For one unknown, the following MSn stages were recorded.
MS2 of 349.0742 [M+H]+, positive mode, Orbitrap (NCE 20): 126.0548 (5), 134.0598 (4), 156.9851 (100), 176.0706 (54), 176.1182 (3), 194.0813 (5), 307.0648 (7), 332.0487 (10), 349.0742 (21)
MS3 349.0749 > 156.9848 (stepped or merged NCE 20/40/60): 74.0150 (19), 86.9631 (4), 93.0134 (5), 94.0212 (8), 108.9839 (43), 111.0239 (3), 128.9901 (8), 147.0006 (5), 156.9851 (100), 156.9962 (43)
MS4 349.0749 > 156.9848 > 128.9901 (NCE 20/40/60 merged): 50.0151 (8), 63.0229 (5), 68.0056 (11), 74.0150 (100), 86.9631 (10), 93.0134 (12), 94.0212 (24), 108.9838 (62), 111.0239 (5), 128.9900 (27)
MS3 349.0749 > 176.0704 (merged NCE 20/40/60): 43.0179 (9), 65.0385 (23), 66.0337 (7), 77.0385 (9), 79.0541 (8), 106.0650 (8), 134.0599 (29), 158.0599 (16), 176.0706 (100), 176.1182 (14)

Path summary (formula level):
C17H15ClFN2O3+ -(C10H12N2O2)-> C7H3ClFO+ -(CO)-> C6H3ClF+
C17H15ClFN2O3+ -(C7H5ClFNO)-> C10H10NO2+
formula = C17H14ClFN2O3
smiles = Cc1noc(C)c1-c1ccc(CNC(=O)c2c(F)cccc2Cl)o1
